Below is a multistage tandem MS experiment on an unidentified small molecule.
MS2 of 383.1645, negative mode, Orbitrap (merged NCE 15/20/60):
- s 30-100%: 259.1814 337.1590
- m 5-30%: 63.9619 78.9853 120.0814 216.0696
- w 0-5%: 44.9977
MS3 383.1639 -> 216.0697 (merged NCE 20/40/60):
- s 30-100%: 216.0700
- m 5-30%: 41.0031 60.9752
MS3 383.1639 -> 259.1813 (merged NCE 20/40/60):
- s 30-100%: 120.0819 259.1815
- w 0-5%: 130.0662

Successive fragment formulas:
C18H27N2O5S- -(C9H13NO2)-> C9H14NO3S-
C18H27N2O5S- -(C2H4O4S)-> C16H23N2O-
Q: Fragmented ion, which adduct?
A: [M+HCOO]-
Q: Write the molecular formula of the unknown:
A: C17H26N2O3S
Q: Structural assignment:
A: Cc1ccc(C)c(NC(=O)CN(C2CCCCC2)S(C)(=O)=O)c1
